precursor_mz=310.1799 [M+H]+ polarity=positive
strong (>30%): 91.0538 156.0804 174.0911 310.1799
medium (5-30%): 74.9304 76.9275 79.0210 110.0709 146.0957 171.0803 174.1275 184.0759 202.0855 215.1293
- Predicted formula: C20H23NO2
- Molecular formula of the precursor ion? C20H24NO2+
- Functional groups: lactam; benzene ring
- Structure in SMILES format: CCCOc1ccc(C2CC(=O)Nc3cc(C)c(C)cc32)cc1
- Instrument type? Orbitrap ID-X
- CE: merged NCE 20/30/60
